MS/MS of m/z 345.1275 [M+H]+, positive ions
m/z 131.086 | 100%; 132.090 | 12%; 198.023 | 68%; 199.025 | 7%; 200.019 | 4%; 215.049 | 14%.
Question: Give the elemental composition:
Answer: C18H20N2O3S
Question: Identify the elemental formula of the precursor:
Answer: C18H21N2O3S+
Question: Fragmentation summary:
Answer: 198.023 C8H8NO3S+, 131.086 C10H11+
Question: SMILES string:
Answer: CS(=O)(=O)Nc1ccccc1C(=O)NC1CCCc2ccccc21
Question: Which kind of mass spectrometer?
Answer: Bruker timsTOF Pro 2
Question: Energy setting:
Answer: 20 eV
Question: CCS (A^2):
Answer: 180.6
